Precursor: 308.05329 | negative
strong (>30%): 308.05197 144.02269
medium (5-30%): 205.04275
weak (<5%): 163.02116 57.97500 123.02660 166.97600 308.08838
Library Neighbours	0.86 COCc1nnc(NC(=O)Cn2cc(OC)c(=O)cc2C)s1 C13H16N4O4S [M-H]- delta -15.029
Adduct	[M-H]-
Formula	C13H15N3O2S2
Smiles	COCc1nnc(NC(=O)CSc2ccc(C)cc2)s1
Instrument	Orbitrap ID-X
Collision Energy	20% (normalized)
